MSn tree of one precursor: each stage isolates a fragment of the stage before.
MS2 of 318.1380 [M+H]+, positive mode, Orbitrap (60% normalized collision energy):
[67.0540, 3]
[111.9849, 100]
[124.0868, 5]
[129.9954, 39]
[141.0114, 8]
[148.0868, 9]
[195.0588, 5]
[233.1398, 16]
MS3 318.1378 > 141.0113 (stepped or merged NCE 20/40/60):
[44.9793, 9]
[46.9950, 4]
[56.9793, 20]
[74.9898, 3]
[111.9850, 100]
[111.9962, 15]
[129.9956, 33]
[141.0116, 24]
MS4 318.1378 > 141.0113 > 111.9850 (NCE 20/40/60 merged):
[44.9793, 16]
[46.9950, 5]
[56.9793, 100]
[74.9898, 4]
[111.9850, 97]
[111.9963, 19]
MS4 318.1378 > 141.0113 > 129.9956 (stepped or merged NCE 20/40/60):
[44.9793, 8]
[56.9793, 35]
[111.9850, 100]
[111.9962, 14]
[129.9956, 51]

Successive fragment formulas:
C15H20N5OS+ -(C10H15N3)-> C5H5N2OS+ -(CH3N)-> C4H2NOS+
1. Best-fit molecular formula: C15H19N5OS
2. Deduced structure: Cc1cnc(N(C)C2CCCN(C(=O)c3cscn3)C2)nc1
